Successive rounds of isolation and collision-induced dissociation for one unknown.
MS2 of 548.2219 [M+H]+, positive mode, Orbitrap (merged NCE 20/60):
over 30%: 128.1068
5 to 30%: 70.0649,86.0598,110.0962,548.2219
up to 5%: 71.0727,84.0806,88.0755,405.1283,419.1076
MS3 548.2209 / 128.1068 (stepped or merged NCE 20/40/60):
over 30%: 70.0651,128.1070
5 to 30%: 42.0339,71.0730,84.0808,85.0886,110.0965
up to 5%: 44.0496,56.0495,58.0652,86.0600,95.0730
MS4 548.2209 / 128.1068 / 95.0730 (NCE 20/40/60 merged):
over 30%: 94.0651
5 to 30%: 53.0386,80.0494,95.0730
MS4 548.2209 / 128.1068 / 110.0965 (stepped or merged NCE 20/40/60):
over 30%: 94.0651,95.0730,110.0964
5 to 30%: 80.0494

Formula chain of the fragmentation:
C30H34N3O5S+, minus C23H20N2O4S gives C7H14NO+, minus CH5O gives C6H9N+
C30H34N3O5S+, minus C23H20N2O4S gives C7H14NO+, minus H2O gives C7H12N+
Q: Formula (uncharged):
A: C30H33N3O5S
Q: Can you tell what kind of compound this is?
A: Benzothiopyrans / 1-benzothiopyrans
Q: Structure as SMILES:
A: CC1CN(CC(=O)Nc2ccc3c(c2)Cc2cccc(-c4cc(=O)cc(N5CCOCC5)o4)c2S3)CC(C)O1
